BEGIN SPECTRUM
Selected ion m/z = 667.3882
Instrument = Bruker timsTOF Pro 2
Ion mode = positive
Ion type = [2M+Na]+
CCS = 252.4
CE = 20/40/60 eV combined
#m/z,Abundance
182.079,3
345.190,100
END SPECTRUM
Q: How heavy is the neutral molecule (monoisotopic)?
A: 322.2005
Q: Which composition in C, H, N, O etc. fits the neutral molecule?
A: C16H26N4O3
Q: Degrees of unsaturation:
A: 6
Q: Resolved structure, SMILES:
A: COCCC(C)(O)CNC(=O)Nc1cc(C#N)cn1C(C)(C)C
